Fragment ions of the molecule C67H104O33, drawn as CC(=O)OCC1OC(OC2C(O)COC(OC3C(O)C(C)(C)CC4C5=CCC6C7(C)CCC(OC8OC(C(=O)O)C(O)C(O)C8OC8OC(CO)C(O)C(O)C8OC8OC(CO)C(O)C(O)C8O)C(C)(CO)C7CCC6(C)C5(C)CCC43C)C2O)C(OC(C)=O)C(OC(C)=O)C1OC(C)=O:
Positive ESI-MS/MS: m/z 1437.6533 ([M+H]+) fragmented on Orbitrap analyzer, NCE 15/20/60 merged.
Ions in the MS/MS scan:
MAJOR, >30%: 109.0283 [C6H5O2+] 169.0491 [C8H9O4+] 271.0814 [C12H15O7+] 331.1024 [C14H19O9+]
MODERATE, 5-30%: 81.0337 97.0285 [C5H5O2+] 127.0390 [C6H7O3+] 163.0597 [C6H11O5+] 211.0598 [C10H11O5+] 421.3466 439.3578 457.3675
MINOR, <5%: 321.0808 [C12H17O10+] 339.0941 615.3901 633.3954
